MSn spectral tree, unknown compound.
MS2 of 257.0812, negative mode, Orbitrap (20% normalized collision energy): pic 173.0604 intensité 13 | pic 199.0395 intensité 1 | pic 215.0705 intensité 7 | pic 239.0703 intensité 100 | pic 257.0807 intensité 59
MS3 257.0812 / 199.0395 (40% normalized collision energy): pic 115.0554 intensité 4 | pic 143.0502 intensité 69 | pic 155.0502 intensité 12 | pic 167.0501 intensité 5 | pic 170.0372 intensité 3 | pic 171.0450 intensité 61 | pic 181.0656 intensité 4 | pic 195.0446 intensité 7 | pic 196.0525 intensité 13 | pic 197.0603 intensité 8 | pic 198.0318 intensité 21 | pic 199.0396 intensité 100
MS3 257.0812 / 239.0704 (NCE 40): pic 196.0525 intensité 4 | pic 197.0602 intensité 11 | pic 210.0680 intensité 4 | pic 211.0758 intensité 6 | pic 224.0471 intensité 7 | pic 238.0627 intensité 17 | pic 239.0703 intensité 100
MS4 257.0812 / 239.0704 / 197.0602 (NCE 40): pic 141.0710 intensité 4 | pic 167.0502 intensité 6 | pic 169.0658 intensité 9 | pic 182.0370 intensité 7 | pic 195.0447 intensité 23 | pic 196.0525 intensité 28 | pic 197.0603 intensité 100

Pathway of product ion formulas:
C15H13O4-, minus C3H6O gives C12H7O3-
C15H13O4-, minus H2O gives C15H11O3-, minus C2H2O gives C13H9O2-
{"adduct": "[M-H]-", "formula": "C15H14O4", "class": "Naphthalenes / Naphthols and derivatives", "smiles": "CC(=O)c1c(O)cc2cccc3c2c1CC(C)(O)O3", "name": "Beijinchrome D", "reported_from": "Nocardia beijingensis"}
